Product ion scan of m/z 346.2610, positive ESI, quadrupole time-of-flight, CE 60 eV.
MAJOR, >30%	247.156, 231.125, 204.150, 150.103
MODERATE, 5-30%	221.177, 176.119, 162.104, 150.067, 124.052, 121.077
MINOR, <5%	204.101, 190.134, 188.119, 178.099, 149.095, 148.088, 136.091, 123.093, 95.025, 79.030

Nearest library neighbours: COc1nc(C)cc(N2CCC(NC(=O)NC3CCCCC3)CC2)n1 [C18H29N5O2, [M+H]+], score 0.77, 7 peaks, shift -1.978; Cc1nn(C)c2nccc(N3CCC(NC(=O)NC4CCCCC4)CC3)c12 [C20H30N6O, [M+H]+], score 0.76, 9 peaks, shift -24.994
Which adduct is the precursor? [M+H]+
Based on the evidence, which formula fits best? C19H31N5O
Annotate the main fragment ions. 247.156 C13H19N4O+, 231.125 C12H15N4O+, 221.177 C12H21N4+, 204.150 C12H18N3+, 150.103 C8H12N3+
Key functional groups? urea; piperidine; pyrimidine
Give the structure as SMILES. CC(C)c1nccc(N2CCC(NC(=O)NC3CCCCC3)CC2)n1
